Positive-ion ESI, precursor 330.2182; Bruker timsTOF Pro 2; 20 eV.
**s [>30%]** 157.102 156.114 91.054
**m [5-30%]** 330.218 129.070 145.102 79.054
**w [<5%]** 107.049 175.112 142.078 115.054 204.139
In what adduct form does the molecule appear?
[M+H]+
Neutral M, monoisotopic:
329.2103
What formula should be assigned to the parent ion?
C19H28N3O2+
Which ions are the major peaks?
157.102 C12H13+, 156.114 C7H14N3O+, 145.102 C11H13+, 129.070 C10H9+, 107.049 C7H7O+, 91.054 C7H7+, 79.054 C6H7+
Fragment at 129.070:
C10H9+
Precursor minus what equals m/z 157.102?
C7H15N3O2
Are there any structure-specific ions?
91.054 = benzyl/tropylium
Formula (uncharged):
C19H27N3O2
What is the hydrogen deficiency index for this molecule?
8
Which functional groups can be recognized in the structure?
alcohol, secondary amine, benzene ring
SMILES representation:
CC(C)(C)c1nc(CNC(c2ccccc2)C2(CO)CCC2)no1
